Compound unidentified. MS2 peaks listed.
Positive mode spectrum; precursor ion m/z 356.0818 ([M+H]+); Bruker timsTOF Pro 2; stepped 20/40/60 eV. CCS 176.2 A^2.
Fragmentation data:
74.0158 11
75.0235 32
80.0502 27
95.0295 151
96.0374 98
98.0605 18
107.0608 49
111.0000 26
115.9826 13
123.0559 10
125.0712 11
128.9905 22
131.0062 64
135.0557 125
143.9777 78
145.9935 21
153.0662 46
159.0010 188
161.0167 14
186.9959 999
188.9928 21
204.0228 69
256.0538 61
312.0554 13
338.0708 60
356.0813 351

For [M+H]+ the neutral molecule weighs 356.0818 - 1.0073 = 355.0745.
Candidates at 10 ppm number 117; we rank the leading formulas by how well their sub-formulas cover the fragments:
C13H14FN5O4S -1.5 ppm, 100%
C15H15ClFN3O4 +2.8 ppm, 100%
C14H15FN3O5P +3.3 ppm, 100%
C11H16F2N3O6P +0.1 ppm, 99%
Tie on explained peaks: C15H15ClFN3O4 vs C13H14FN5O4S. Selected C15H15ClFN3O4 at +2.8 ppm, RDBE 9.
Subformula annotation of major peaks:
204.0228 C8H8ClFNO2+, loss of C7H8N2O2
186.9959 C8H5ClFO2+, loss of C7H11N3O2
159.0010 C7H5ClFO+, loss of C8H11N3O3
135.0557 C7H7N2O+, loss of C8H9ClFNO3
131.0062 C6H5ClF+, loss of C9H11N3O4
96.0374 C6H5F+, loss of C9H11ClN3O4
95.0295 C6H4F+, loss of C9H12ClN3O4
Bond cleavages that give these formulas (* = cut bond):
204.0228 *NC(=O)c1cc(OC)cc(Cl)c1F
186.9959 *C(=O)c1cc(OC)cc(Cl)c1F
159.0010 *c1cc(OC)cc(Cl)c1F
131.0062 *c1cc(*)c(F)c(Cl)c1
Conclusion: 3-chloro-2-fluoro-5-methoxy-N-[(3S,4S)-4-(1H-pyrazol-4-yloxy)oxolan-3-yl]benzamide, C15H15ClFN3O4, COc1cc(Cl)c(F)c(C(=O)NC2COCC2Oc2cn[nH]c2)c1.
